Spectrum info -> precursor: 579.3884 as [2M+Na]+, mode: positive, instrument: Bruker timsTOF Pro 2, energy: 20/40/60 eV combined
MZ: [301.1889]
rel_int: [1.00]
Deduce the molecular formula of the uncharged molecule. C16H26N2O2. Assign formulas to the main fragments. 301.1889 C16H26N2NaO2+.
